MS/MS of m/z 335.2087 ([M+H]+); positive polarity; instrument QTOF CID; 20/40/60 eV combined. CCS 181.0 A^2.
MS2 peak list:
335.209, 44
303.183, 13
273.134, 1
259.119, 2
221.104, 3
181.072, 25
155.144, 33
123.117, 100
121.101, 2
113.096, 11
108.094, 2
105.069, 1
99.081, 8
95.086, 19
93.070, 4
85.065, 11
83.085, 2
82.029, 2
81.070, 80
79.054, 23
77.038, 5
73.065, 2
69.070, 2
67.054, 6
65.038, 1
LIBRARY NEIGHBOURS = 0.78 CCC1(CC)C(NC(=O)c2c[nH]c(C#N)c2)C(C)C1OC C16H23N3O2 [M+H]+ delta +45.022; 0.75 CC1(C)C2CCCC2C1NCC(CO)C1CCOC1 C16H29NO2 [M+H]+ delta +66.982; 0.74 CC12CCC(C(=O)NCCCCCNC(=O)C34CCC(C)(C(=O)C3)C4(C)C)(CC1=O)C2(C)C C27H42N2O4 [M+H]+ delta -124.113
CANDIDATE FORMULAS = C17H26N4O3 (+2.8 ppm), C15H23FN8 (-4.6 ppm), C14H27F5N2O (-8.8 ppm); 19 CHNOPSFCl formulas within 10 ppm
FORMULA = C17H26N4O3
SMILES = CCC1(CC)C(Nc2c(C#N)c(=O)n(C)c(=O)n2C)C(C)C1OC
